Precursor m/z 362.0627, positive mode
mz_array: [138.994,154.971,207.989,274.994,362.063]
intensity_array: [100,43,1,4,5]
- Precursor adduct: [M+H]+
- Which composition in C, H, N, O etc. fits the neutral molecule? C18H16ClNO3S
- Assigned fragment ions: 274.994 C14H8ClO2S+
- Putative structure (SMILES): O=C(Oc1ccccc1C(=S)N1CCOCC1)c1ccc(Cl)cc1
- Which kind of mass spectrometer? Orbitrap ID-X
- Which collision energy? NCE 20
